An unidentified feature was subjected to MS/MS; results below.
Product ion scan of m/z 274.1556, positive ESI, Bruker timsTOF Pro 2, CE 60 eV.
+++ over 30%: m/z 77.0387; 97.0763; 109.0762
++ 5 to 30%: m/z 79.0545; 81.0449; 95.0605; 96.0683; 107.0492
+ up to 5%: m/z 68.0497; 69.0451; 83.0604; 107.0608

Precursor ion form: [M+H]+. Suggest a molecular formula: C15H19N3O2. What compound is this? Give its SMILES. Cn1ccnc1CCNC(=O)CCOc1ccccc1. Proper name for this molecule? N-[2-(1-methyl-1H-imidazol-2-yl)ethyl]-3-phenoxypropanamide.
